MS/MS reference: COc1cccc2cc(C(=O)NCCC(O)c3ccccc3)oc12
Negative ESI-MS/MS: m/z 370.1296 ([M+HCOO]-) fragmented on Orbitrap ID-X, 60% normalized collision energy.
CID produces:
intense (> 30 %) | 41.9980 [CNO-], 44.9976, 119.0495 [C8H7O-], 132.0209 [C8H4O2-], 147.0443 [C9H7O2-]
moderate (5–30 %) | 44.0136 [CH2NO-]
faint (≤ 5 %) | 117.0340 [C8H5O-]
